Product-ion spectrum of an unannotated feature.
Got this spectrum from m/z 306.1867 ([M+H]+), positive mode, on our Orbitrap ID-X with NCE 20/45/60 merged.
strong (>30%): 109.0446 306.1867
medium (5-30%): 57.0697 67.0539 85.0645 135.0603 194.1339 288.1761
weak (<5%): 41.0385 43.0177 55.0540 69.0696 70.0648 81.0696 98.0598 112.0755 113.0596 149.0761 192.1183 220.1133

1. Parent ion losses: H2O (water) to 288.1761
2. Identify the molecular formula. C18H24FNO2
3. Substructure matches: amide; benzene ring; aryl fluoride
4. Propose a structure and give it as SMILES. O=C(C1CCOCC1)N1CCCCC(c2ccc(F)cc2)C1
